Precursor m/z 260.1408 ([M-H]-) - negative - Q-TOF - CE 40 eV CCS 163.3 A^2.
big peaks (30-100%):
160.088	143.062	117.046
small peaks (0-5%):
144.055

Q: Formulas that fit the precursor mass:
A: C7H19N9S (-1.3 ppm), C14H19N3O2 (+1.3 ppm), C12H24NO3P (-5.0 ppm), C7H16FN9O (+7.2 ppm); 8 CHNOPSFCl formulas within 10 ppm
Q: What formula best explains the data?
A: C14H19N3O2
Q: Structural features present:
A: amide, alcohol, benzene ring, imidazole
Q: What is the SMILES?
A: n1c(C(C)NC(=O)CC(C)(C)O)[nH]c2ccccc12
